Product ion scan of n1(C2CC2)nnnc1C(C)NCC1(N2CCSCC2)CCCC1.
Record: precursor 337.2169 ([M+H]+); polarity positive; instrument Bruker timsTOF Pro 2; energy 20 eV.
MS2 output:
81.0705 38
104.0534 87
124.1125 692
163.1235 93
170.1000 73
184.1159 480
206.1658 144
227.1583 262
234.1719 163
337.2176 999
